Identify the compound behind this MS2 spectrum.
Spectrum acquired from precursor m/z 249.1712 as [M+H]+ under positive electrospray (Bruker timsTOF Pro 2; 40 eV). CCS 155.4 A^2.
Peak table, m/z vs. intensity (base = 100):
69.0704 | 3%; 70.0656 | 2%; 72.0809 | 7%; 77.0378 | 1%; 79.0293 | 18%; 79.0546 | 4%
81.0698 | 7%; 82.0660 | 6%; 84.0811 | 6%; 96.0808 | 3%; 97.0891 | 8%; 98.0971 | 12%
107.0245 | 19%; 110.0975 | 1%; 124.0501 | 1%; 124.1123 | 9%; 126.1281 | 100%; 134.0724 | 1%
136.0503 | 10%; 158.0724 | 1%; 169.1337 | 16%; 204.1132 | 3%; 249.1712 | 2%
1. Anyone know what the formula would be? C13H20N4O
2. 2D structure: CCN1CCC(CNC(=O)c2cnccn2)CC1
3. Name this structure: N-[(1-ethylpiperidin-4-yl)methyl]pyrazine-2-carboxamide
